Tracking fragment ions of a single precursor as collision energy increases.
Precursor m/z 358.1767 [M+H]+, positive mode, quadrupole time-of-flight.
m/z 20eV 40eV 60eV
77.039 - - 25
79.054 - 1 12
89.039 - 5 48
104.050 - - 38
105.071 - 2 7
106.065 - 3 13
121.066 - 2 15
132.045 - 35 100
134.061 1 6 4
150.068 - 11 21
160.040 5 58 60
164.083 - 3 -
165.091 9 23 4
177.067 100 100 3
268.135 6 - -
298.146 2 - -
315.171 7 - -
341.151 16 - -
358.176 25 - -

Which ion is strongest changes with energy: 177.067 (C9H9N2O2+) at the low end, 132.045 (C8H6NO+) at the high end.
1. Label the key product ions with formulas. 341.151 C19H21N2O4+; 177.067 C9H9N2O2+; 165.091 C10H13O2+; 160.040 C9H6NO2+; 132.045 C8H6NO+; 121.066 C8H9O+; 106.065 C7H8N+; 104.050 C7H6N+
2. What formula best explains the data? C19H23N3O4
3. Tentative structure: COc1ccc(CCNC(=O)c2ccc(CNC(N)=O)cc2)cc1OC
